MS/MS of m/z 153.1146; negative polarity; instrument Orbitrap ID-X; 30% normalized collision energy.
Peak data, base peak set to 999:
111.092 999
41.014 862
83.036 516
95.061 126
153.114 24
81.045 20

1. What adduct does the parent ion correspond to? [M-H]-
2. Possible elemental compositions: C7H14N4 (+0.2 ppm)
3. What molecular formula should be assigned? C7H14N4
4. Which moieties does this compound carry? nitrile, guanidine
5. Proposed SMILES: CCC(C)(C)N=C(N)NC#N
6. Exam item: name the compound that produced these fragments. Guancydine
